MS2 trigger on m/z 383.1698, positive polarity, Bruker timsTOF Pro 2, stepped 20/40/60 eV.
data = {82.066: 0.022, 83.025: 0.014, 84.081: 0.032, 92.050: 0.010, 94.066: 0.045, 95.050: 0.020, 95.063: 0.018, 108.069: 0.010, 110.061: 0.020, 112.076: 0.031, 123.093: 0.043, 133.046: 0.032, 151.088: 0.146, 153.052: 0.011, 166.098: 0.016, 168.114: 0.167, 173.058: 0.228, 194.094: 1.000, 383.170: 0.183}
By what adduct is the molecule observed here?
[M+H]+
Candidate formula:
C18H21F3N4O2
Putative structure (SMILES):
Cc1noc(C2CCN(C(=O)NCc3ccc(C(F)(F)F)cc3C)CC2)n1
